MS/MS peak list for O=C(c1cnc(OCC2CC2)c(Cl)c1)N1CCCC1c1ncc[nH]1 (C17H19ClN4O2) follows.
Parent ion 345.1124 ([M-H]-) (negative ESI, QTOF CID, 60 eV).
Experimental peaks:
30-100%: [107.0617, 117.0465]
5-30%: [104.0381, 106.0535, 119.0610, 127.9910]
